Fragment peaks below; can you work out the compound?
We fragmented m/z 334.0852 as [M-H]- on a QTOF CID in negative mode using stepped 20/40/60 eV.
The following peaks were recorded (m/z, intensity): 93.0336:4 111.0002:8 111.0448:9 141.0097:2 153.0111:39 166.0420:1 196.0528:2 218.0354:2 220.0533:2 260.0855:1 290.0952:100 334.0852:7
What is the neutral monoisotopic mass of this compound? 335.0924
Formula, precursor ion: C17H17ClNO4-
Main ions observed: 290.0952 C16H17ClNO2-; 153.0111 C8H6ClO-; 111.0448 C6H7O2-; 111.0002 C6H4Cl-; 93.0336 C6H5O-
Give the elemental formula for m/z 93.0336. C6H5O-
What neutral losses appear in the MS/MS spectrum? CO2 (carbon dioxide) to 290.0952
MolecularFormula: C17H18ClNO4
Ring/double-bond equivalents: 9
Which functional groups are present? carboxylic acid; tertiary amine; benzene ring; morpholine; furan; aryl chloride
Which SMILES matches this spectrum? CC(c1ccc(C(=O)O)o1)N1CCOC(c2ccc(Cl)cc2)C1
